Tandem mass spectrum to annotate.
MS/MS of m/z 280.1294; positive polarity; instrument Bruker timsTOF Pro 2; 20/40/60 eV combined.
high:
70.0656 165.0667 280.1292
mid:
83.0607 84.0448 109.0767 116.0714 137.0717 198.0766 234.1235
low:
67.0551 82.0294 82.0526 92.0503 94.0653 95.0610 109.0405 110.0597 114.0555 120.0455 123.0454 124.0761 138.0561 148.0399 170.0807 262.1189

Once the [M+H]+ adduct is accounted for, M = 280.1294 - 1.0073 = 279.1221 Da.
Neutral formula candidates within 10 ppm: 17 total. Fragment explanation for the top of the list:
C13H17N3O4 +0.8 ppm, 100%
C11H22NO5P -5.1 ppm, 65%
C11H22FN3S2 -6.4 ppm, 65%
C12H20F2NO2P +7.7 ppm, 70%
C11H14FN7O -8.1 ppm, 83%
The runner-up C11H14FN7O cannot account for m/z 116.0714, which C13H17N3O4 explains as C5H10NO2+.
Scoring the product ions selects C13H17N3O4 (mass error +0.8 ppm, RDBE 7).
Top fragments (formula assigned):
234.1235 C12H16N3O2+, loss of formic acid (or H2O + CO) (CH2O2)
165.0667 C8H9N2O2+, loss of C5H9NO2
137.0717 C7H9N2O+, loss of C6H9NO3
116.0714 C5H10NO2+, loss of C8H8N2O2
84.0448 C4H6NO+, loss of C9H12N2O3
83.0607 C4H7N2+, loss of C9H11NO4
70.0656 C4H8N+, loss of C9H10N2O4; pyrrolinium (proline/pyrrolidine immonium)
Fragment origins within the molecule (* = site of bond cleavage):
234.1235 *C1CCCN1C(=O)CCc1nc(C2CC2)no1
165.0667 *C(=O)CCc1nc(C2CC2)no1
137.0717 *CCc1nc(C2CC2)no1
116.0714 *N1CCCC1C(=O)O
Assigned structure O=C(O)C1CCCN1C(=O)CCc1nc(C2CC2)no1; molecular formula C13H17N3O4.
